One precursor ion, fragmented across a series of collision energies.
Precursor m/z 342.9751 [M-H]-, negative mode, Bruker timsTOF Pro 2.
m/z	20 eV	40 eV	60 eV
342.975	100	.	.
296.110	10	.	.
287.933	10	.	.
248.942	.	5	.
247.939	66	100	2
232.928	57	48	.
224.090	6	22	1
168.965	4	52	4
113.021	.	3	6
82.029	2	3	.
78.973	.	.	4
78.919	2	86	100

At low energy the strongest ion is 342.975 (C12H12BrN2O3S-), but at high energy 78.919 (Br-) outgrows it.
Interpreted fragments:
287.933 C9H7BrNO3S-, 247.939 C7H7BrNO2S-, 232.928 C7H6BrO2S-, 168.965 C7H6Br-, 78.919 Br-
Proposed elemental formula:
C12H13BrN2O3S
Putative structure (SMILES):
C#CCNC(=O)CNS(=O)(=O)c1ccc(Br)cc1C
